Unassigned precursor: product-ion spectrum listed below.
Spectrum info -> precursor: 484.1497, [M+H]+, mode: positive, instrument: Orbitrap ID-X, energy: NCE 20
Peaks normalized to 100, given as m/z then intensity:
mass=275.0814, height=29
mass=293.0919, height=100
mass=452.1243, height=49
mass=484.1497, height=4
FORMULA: C27H21N3O6
SMILES: COC(=O)c1ccc(C(=O)OC)c(NC(=O)c2c(-c3ccccc3)c(-c3ccccc3)n[nH]c2=O)c1
